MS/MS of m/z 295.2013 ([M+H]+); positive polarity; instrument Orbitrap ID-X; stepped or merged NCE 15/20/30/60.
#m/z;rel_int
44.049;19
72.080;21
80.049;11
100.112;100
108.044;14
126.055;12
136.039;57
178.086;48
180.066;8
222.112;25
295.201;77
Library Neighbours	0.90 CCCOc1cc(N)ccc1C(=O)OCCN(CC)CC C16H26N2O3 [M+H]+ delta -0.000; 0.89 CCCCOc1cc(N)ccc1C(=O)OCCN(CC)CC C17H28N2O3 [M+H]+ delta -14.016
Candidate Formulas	C16H26N2O3 (-1.1 ppm), C11H27ClN6O (+1.8 ppm), C16H29ClF2 (+4.9 ppm); 8 CHNOPSFCl formulas within 5 ppm
Formula	C16H26N2O3
Fragments	222.112 C12H16NO3+; 178.086 C10H12NO2+; 136.039 C7H6NO2+; 100.112 C6H14N+; 72.080 C4H10N+
Neutral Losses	C4H11N (diethylamine) to 222.112
Smiles	CCCOc1ccc(C(=O)OCCN(CC)CC)cc1N
Name	proparacaine
